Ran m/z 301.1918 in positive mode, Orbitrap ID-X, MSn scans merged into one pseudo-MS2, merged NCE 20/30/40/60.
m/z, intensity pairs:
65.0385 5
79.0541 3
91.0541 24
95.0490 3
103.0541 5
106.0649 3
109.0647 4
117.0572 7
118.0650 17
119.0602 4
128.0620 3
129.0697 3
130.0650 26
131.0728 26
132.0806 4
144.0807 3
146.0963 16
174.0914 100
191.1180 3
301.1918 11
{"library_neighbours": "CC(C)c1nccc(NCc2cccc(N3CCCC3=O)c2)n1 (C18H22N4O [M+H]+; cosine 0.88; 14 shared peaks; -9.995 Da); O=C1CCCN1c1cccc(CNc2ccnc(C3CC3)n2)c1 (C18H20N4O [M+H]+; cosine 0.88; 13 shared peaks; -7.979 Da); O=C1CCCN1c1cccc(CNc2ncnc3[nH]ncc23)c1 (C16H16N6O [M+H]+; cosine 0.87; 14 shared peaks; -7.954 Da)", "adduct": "[M+H]+", "formula": "C18H24N2O2", "precursor_ion": "C18H25N2O2+", "smiles": "Cc1ccc(N2CC(NC(=O)C3CCCCC3)CC2=O)cc1"}
